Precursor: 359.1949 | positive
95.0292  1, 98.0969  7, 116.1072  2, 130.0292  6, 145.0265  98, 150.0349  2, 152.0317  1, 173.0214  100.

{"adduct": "[M+H]+", "neutral_mass": "358.1868", "formula": "C18H25F3N2O2", "smiles": "C1(C)CN(C(C)(C)CNC(=O)c2ccccc2C(F)(F)F)CC(C)O1", "instrument": "Bruker timsTOF Pro 2", "collision_energy": "60 eV", "ccs": "178.8"}
